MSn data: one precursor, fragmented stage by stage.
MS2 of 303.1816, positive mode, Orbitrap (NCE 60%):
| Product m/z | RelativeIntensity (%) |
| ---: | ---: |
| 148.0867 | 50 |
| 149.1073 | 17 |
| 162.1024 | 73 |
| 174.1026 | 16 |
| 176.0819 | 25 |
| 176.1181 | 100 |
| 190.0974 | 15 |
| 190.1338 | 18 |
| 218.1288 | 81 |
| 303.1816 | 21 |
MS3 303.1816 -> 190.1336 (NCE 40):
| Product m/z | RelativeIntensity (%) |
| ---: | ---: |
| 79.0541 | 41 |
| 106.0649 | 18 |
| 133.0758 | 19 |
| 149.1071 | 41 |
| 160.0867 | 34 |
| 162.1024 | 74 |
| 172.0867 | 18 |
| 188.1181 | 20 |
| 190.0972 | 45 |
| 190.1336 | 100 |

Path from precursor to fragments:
C16H23N4O2+ -(C5H7NO2)-> C11H16N3+
- By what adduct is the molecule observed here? [M+H]+
- From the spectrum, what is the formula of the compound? C16H22N4O2
- Can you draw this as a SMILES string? O=C(NC1CC1)C1CN(c2ncnc3c2CCCC3)CCO1
